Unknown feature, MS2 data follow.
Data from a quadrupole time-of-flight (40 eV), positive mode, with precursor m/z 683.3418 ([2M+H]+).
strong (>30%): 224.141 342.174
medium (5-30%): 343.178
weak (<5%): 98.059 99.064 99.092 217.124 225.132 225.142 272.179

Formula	C15H21F2N5O2
Smiles	CN1C(=O)CCC1C(=O)N1CCN(Cc2nccn2C(F)F)CC1
